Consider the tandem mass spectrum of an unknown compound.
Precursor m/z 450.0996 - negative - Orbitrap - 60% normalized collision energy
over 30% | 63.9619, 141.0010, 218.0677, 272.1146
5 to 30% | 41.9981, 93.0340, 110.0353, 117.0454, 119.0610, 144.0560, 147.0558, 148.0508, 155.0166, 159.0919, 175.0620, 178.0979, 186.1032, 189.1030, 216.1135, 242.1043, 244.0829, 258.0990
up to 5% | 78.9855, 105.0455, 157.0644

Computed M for [M+Cl]-: 450.0996 - 34.9694 = 415.1302
With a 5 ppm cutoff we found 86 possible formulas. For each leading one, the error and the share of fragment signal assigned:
C13H22N9O3PS -0.5 ppm, 100%
C14H22ClN9O2S -0.9 ppm, 100%
C19H21N5O4S -3.0 ppm, 100%
Tied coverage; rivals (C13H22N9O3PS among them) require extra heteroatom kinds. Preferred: C19H21N5O4S, -3.0 ppm, RDBE 12.
Key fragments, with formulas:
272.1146 C13H14N5O2-, loss of C6H7ClO2S
258.0990 C12H12N5O2-, loss of C7H9ClO2S
244.0829 C11H10N5O2-, loss of C8H11ClO2S
242.1043 C12H12N5O-, loss of C7H9ClO3S
218.0677 C9H8N5O2-, loss of C10H13ClO2S
178.0979 C9H12N3O-, loss of C10H9ClN2O3S
175.0620 C8H7N4O-, loss of C11H14ClNO3S
63.9619 O2S-, loss of C19H21ClN5O2
41.9981 CNO-, loss of C18H21ClN4O3S; cyanate
Fragments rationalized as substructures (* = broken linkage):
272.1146 *CC(CC)NC(=O)c1cnn(-c2ccc(=O)[nH]n2)c1C
258.0990 *C(CC)NC(=O)c1cnn(-c2ccc(=O)[nH]n2)c1C
218.0677 *NC(=O)c1cnn(-c2ccc(=O)[nH]n2)c1C
178.0979 *CC(CC)NC(=O)c1cnn(*)c1C
Best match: CCC(CS(=O)(=O)c1ccccc1)NC(=O)c1cnn(-c2ccc(=O)[nH]n2)c1C [C19H21N5O4S]
